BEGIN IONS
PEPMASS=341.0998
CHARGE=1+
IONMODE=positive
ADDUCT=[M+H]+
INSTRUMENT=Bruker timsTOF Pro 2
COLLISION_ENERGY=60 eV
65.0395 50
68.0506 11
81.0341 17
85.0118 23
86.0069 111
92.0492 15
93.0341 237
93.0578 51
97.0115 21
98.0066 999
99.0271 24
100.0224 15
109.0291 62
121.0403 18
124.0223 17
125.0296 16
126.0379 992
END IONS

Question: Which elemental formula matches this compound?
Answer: C15H20N2O3S2
Question: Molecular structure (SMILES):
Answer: CCC(NS(=O)(=O)c1ccc(OC(C)C)cc1)c1nccs1
